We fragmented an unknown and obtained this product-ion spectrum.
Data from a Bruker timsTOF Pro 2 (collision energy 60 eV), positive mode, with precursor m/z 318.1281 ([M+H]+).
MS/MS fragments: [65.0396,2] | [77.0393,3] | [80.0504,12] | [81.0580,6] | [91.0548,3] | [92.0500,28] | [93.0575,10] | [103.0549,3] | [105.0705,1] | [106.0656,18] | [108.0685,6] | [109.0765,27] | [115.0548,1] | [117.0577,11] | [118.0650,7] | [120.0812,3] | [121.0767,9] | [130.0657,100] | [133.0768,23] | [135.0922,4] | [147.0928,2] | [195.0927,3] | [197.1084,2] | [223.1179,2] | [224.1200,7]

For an [M+H]+ ion, the uncharged species has mass 318.1281 - 1.0073 = 317.1208 Da.
There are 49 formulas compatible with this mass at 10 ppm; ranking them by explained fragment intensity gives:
C11H14F3N7O -1.2 ppm, 100%
C13H18ClF2N5 -3.3 ppm, 100%
C16H19N3O2S +3.2 ppm, 99%
Fragment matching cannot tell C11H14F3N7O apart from C16H19N3O2S; the correct formula is C16H19N3O2S (+3.2 ppm, RDBE 9).
Formulas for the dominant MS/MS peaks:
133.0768 C8H9N2+, loss of C8H11NO2S
130.0657 C9H8N+, loss of C7H12N2O2S
117.0577 C8H7N+, loss of C8H13N2O2S
109.0765 C6H9N2+, loss of C10H11NO2S
106.0656 C7H8N+, loss of C9H12N2O2S
92.0500 C6H6N+, loss of C10H14N2O2S
80.0504 C5H6N+, loss of C11H14N2O2S
Confirmed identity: 1-methanesulfonyl-4-(4-methylpyridin-2-yl)-2,3,4,5-tetrahydro-1H-1,4-benzodiazepine, C16H19N3O2S, c12ccccc1N(S(C)(=O)=O)CCN(c1cc(C)ccn1)C2
